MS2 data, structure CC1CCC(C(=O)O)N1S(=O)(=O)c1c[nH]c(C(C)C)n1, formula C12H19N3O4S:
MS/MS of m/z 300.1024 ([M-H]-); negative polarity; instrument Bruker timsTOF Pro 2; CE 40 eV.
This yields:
94.054,10 [C5H6N2-] 108.070,9 [C6H8N2-] 109.078,100 [C6H9N2-] 124.064,6 125.072,4 173.040,10 [C6H9N2O2S-]
